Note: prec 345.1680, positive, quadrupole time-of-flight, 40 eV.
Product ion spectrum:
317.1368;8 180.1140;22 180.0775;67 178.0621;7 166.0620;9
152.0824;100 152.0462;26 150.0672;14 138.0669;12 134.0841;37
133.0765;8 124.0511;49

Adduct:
[M+H]+
From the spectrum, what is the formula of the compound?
C16H20N6O3
Which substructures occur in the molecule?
aniline nitrogen, nitro, pyridine, pyrimidine
Tentative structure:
n1cc([N+](=O)[O-])ccc1N1CCCN(c2nccc(OCC)n2)CC1
